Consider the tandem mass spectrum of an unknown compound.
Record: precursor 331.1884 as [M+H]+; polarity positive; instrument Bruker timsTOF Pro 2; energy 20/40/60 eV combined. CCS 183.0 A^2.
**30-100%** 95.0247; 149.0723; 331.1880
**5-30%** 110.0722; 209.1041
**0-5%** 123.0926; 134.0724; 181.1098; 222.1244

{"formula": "C16H22N6O2", "smiles": "COC1CC(c2nc(C)n[nH]2)N(C(=O)c2cnn(C3CCC3)c2)C1"}
